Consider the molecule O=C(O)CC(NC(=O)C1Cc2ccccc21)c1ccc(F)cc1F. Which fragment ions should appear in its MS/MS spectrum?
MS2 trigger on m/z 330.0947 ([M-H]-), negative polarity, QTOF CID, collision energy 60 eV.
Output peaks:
| m/z | rel. int. | ion |
|---|---|---|
| 89.039 | 4 | C7H5- |
| 111.025 | 5 | C9H3- |
| 113.021 | 4 | C6H3F2- |
| 116.051 | 5 | C8H6N- |
| 117.034 | 8 | C8H5O- |
| 135.025 | 7 | C8H4FO- |
| 136.021 | 4 |  |
| 137.041 | 100 | C8H6FO- |
| 138.035 | 3 | C10H4N- |
| 144.045 | 23 | C9H6NO- |
